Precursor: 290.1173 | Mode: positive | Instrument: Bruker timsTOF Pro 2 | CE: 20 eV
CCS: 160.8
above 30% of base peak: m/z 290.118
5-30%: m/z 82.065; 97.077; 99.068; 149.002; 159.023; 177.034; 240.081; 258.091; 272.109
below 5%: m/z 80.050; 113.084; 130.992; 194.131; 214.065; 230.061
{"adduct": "[M+H]+", "formula": "C11H19N3O4S", "name": "[(2S,4R)-1-[(1-ethyl-1H-pyrazol-5-yl)sulfonyl]-4-methoxypyrrolidin-2-yl]methanol", "smiles": "c1cnn(CC)c1S(=O)(=O)N1CC(OC)CC1CO"}
